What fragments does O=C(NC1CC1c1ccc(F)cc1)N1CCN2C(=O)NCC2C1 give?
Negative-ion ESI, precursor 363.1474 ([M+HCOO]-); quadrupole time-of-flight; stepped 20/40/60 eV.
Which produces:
83.0254:4[C3H3N2O-] 95.0301:2[C6H4F-] 140.0832:23[C6H10N3O-] 148.0566:3[C9H7FN-] 176.0507:24 317.1421:100[C16H18FN4O2-]
